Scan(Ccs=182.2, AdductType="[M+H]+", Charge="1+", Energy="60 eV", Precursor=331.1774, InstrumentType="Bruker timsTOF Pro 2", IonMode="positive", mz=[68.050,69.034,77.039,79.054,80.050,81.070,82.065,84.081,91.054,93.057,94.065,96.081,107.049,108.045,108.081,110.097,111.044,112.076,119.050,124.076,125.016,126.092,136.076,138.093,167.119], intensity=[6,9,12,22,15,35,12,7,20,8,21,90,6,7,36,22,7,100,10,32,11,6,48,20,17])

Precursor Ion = C17H23N4O3+
Fragments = 136.076 C8H10NO+, 112.076 C6H10NO+, 108.081 C7H10N+, 96.081 C6H10N+, 81.070 C6H9+
Formula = C17H22N4O3
Rdbe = 9
Groups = amide; alcohol; tertiary amine; benzene ring; piperidine
Smiles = C1CN(Cc2nc(-c3ccccc3)no2)CC(O)(CC(=O)NC)C1
Name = 2-{3-hydroxy-1-[(3-phenyl-1,2,4-oxadiazol-5-yl)methyl]piperidin-3-yl}-N-methylacetamide
